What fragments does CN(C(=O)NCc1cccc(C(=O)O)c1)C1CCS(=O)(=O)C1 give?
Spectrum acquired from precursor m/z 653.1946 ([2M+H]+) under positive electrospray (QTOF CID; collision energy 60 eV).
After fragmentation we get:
LARGE, above 30% of base peak: 70.0660 [C4H8N+] / 150.0587 [C5H12NO2S+]
MEDIUM, 5-30%: 135.0456 [C8H7O2+]
CCS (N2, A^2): 237.7
